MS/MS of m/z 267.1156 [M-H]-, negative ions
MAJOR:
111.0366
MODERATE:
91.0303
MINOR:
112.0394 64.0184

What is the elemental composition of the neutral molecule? C13H17FN2O3. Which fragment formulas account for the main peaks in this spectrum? 111.0366 C5H4FN2-; 91.0303 C5H3N2-. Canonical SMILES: O=C(O)C(CNc1ncccc1F)C1CCOCC1. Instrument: Bruker timsTOF Pro 2. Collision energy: 40 eV. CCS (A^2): 163.8.
